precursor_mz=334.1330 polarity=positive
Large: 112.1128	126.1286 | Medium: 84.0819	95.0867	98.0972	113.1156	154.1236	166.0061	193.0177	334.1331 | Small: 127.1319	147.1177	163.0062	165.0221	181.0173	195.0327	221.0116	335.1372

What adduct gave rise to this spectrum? [M+H]+. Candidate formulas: C14H21ClFN3O3 (+0.5 ppm), C13H13F2N9 (-1.4 ppm), C12H17F2N5O4 (+2.6 ppm), C17H20ClN3O2 (+4.0 ppm); 56 CHNOPSFCl formulas within 10 ppm. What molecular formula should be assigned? C17H20ClN3O2. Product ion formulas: 195.0327 C9H8ClN2O+; 193.0177 C9H6ClN2O+; 154.1236 C9H16NO+; 126.1286 C8H16N+; 112.1128 C7H14N+; 98.0972 C6H12N+; 95.0867 C7H11+; 84.0819 C5H10N+. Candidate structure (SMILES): C1(CC)CCCCN1C(=O)Cn1cnc2ccc(Cl)cc2c1=O. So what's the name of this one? 6-chloro-3-[2-(2-ethylpiperidin-1-yl)-2-oxoethyl]-3,4-dihydroquinazolin-4-one. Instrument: Bruker timsTOF Pro 2. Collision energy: 40 eV.
